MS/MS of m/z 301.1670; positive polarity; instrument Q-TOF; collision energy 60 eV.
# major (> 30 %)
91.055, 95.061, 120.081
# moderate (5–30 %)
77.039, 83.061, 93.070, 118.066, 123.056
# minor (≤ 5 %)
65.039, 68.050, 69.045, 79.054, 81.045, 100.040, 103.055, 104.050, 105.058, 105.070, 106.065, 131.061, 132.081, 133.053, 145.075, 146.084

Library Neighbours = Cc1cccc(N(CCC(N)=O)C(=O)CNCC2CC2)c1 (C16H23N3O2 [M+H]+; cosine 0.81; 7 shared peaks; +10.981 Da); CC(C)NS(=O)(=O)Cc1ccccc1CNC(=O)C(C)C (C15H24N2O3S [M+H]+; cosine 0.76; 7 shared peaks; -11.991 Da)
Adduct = [M+H]+
Formula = C16H20N4O2
Smiles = Cc1ccc(NC(=O)CN(C)C(=O)Cn2ccnc2C)cc1
